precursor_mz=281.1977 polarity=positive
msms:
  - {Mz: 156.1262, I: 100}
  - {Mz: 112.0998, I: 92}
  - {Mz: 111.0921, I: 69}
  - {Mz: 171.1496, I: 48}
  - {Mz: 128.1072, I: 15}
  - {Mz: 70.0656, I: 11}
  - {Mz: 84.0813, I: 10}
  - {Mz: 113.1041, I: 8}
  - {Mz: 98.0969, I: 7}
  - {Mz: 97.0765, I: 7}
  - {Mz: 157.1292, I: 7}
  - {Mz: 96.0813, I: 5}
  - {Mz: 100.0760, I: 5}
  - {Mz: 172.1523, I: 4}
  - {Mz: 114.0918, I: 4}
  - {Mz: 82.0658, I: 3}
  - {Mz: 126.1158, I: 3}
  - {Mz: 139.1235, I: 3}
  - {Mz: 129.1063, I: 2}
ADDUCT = [M+H]+
FORMULA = C14H24N4O2
FRAGMENTS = 171.1496 C9H19N2O+; 156.1262 C8H16N2O+; 128.1072 C7H14NO+; 112.0998 C6H12N2+; 111.0921 C6H11N2+; 98.0969 C6H12N+; 84.0813 C5H10N+; 70.0656 C4H8N+
SMILES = COCCN1CCN(Cc2nnc(C3CC3)o2)CC1C
INSTRUMENT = Bruker timsTOF Pro 2
COLLISION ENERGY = 40 eV
CCS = 167.1
